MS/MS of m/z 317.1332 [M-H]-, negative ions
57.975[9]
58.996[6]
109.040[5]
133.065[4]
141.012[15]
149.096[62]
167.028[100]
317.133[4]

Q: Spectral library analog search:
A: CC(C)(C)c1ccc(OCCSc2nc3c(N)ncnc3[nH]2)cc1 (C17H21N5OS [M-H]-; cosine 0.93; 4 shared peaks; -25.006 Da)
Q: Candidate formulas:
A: C17H22N2O2S (+0.9 ppm), C13H25ClF2O4 (-1.5 ppm), C14H26ClF3S (+2.8 ppm), C12H17F3N6O (-3.5 ppm), C16H27ClO2S (-4.9 ppm); 25 CHNOPSFCl formulas within 5 ppm
Q: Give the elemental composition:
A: C17H22N2O2S
Q: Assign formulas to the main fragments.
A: 167.028 C7H7N2OS-; 149.096 C10H13O-; 141.012 C5H5N2OS-; 133.065 C9H9O-; 109.040 C5H5N2O-; 58.996 C2H3S-
Q: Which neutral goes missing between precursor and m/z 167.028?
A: C10H14O
Q: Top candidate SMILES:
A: Cc1cc(=O)nc(SCCOc2ccc(C(C)(C)C)cc2)[nH]1
Q: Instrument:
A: Orbitrap ID-X
Q: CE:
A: merged NCE 15/20/60
